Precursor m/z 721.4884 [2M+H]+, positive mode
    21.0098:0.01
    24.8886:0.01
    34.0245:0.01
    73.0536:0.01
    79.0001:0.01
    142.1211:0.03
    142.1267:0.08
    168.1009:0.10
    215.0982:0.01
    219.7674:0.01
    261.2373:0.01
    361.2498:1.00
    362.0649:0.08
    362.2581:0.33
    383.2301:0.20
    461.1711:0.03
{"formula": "C21H32N2O3", "fragments": "361.2498 C21H33N2O3+, 168.1009 C9H14NO2+", "smiles": "O1CCC(C2CCN(C(=O)NC(Cc3ccccc3OC)C(C)C)C2)C1", "instrument": "Bruker timsTOF Pro 2", "collision_energy": "20/40/60 eV combined", "ccs": "257.6"}
